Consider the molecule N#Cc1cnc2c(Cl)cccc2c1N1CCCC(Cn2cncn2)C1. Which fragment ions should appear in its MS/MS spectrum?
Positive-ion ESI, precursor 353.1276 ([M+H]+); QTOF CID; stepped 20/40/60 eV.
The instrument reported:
+++ (> 30 %): 353.128 [C18H18ClN6+]
++ (5–30 %): 284.094 [C16H15ClN3+]; 267.066; 242.049 [C13H9ClN3+]; 230.047 [C12H9ClN3+]; 216.033 [C11H7ClN3+]; 204.032 [C10H7ClN3+]; 195.079 [C12H9N3+]; 194.072 [C12H8N3+]; 181.064 [C11H7N3+]; 180.056 [C11H6N3+]
+ (≤ 5 %): 268.064 [C15H11ClN3+]; 243.057 [C13H10ClN3+]; 215.032; 81.070 [C6H9+]; 79.054 [C6H7+]
CCS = 175.5
